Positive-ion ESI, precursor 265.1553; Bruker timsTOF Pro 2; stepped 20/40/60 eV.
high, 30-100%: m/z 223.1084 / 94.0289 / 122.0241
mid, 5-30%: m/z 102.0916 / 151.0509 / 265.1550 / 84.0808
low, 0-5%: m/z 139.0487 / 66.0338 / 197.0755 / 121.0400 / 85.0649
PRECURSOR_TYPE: [M+H]+. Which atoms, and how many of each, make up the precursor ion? C14H21N2O3+. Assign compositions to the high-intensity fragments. 223.1084 C11H15N2O3+, 151.0509 C7H7N2O2+, 122.0241 C6H4NO2+, 102.0916 C5H12NO+, 94.0289 C5H4NO+. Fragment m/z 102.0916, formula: C5H12NO+. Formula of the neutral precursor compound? C14H20N2O3. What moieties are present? amide; alcohol; pyridine. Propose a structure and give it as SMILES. CC(C)Oc1cccnc1C(=O)N1CC(C)(CO)C1.
